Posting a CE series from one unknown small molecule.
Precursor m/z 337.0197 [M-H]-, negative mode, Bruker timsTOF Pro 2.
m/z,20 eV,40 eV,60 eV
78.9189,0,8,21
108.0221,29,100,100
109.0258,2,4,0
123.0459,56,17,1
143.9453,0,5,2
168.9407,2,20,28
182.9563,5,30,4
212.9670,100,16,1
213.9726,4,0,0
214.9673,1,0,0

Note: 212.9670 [C7H6BrN2O-] is the top peak at low CE, replaced by 108.0221 [C6H4O2-] once the energy is high.
formula: C14H15BrN2O3
smiles: C(=O)(NCCOc1ccccc1OC)c1cc(Br)c[nH]1
